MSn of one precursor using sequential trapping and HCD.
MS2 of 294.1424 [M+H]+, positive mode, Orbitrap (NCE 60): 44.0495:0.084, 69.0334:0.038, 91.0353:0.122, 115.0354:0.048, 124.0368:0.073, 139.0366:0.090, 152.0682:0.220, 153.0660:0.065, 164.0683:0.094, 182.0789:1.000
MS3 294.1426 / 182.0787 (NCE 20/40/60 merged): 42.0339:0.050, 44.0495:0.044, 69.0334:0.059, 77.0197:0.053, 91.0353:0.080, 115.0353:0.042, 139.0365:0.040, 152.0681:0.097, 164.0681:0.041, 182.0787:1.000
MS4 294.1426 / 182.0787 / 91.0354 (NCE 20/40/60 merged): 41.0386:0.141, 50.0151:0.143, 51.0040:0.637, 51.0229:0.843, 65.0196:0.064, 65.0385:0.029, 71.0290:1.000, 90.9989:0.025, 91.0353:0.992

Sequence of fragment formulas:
C12H19F3N3O2+, minus C5H8N2O gives C7H11F3NO+, minus C3H6FNO gives C4H5F2+
formula	C12H18F3N3O2
smiles	CCCc1nc(CN2CCCC(O)(C(F)(F)F)C2)no1
